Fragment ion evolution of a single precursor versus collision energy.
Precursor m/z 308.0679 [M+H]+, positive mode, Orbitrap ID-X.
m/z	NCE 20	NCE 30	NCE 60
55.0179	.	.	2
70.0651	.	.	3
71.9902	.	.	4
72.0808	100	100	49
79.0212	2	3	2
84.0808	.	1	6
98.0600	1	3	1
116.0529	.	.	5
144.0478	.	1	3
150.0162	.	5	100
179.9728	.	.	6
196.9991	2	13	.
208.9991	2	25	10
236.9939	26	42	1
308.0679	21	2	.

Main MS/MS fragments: 236.9939 C7H4F3N2O2S+, 208.9991 C6H4F3N2OS+, 196.9991 C5H4F3N2OS+, 72.0808 C4H10N+
Determine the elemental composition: C11H12F3N3O2S
Best-matching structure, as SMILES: O=C(CSc1nc(=O)cc(C(F)(F)F)[nH]1)N1CCCC1
